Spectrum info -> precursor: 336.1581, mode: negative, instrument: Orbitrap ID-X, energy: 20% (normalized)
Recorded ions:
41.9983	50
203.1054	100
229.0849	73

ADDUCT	[M-H]-
CANDIDATE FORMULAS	C17H19N7O (+0.8 ppm), C16H32ClNS2 (-3.2 ppm), C12H19F4N7 (+4.7 ppm); 19 CHNOPSFCl formulas within 5 ppm
FORMULA	C17H19N7O
FRAGMENTS	229.0849 C10H9N6O-, 203.1054 C9H11N6-, 41.9983 CNO-
DIAGNOSTIC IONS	41.9983 = cyanate
RDBE	12
SMILES	Cc1ccc(NC(=O)NCCNc2ccc(-n3cccn3)nn2)cc1
